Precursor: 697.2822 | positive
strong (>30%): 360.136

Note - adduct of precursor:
[2M+Na]+
Formula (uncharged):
C16H23N3O3S
What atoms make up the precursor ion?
C32H46N6NaO6S2+
Instrument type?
Bruker timsTOF Pro 2
CE:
60 eV
Collision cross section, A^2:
259.3
